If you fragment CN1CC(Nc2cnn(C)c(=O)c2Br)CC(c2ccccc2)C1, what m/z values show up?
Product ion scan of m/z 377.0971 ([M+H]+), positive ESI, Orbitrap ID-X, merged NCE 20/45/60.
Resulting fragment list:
377.0968:69 179.0930:10 174.1279:100 160.1121:53 133.0886:14 117.0698:28 91.0541:38 44.0494:11
